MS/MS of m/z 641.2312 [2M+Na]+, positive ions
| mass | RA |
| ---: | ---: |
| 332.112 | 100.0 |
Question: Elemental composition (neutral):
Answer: C15H19NO6
Question: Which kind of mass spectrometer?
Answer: Bruker timsTOF Pro 2
Question: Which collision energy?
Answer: stepped 20/40/60 eV
Question: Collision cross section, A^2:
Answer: 232.7
